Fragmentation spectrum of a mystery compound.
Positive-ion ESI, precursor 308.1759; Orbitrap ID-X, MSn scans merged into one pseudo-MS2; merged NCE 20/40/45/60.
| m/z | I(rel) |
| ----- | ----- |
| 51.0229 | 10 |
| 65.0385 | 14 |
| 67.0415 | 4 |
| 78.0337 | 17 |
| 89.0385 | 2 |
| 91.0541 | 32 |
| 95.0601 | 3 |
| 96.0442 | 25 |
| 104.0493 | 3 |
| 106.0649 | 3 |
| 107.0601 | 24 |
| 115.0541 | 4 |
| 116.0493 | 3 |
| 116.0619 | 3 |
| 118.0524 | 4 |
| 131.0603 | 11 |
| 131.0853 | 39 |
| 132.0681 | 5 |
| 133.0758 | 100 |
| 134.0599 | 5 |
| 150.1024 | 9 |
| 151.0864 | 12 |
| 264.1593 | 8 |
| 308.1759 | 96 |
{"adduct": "[M+H]+", "neutral_mass": "307.1685", "precursor_ion": "C19H22N3O+", "diagnostic_ions": "91.0541 = benzyl/tropylium", "formula": "C19H21N3O", "groups": "amide; benzene ring; pyridine", "smiles": "O=C(NC1CN(c2ccccn2)C1)C1CCCc2ccccc21"}
